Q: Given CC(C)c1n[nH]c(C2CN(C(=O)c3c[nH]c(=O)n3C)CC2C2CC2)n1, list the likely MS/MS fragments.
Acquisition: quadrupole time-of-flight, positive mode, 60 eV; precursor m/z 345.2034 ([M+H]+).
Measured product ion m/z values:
S [over 30%]:
150.1035 [C8H12N3+] 125.0350 [C5H5N2O2+] 192.1507 [C11H18N3+] 138.1031 [C7H12N3+] 112.0871 [C5H10N3+] 162.1031 [C9H12N3+] 125.0951 176.1189 [C10H14N3+] 190.1344 [C11H16N3+] 164.1188 [C9H14N3+]
M [5 to 30%]:
188.1187 [C11H14N3+] 108.0561 [C5H6N3+] 124.0873 [C6H10N3+] 97.0401 [C4H5N2O+] 110.0971 [C7H12N+] 135.0797 178.1342 [C10H16N3+] 97.0637 122.0718 [C6H8N3+] 96.0560 [C4H6N3+]
Ion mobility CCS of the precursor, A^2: 184.1
